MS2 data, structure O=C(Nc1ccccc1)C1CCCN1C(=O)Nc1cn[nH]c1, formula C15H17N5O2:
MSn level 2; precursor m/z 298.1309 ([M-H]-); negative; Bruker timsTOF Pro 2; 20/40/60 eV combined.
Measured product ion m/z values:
s [over 30%]	189.103 92.051 108.020
m [5 to 30%]	205.072
w [up to 5%]	109.017
